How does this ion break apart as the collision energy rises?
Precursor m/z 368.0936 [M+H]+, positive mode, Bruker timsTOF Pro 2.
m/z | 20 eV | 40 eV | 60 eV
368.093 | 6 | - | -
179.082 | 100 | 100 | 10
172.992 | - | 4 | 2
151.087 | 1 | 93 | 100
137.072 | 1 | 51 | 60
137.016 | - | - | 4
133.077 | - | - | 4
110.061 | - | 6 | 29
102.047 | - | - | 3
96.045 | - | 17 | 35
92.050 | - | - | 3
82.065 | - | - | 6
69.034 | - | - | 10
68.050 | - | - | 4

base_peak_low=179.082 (C9H11N2O2+); base_peak_high=151.087 (C8H11N2O+)
{"formula": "C17H19Cl2N3O2", "smiles": "Cc1nc(C)c(CCC(=O)NCCc2ccc(Cl)cc2Cl)c(=O)[nH]1"}
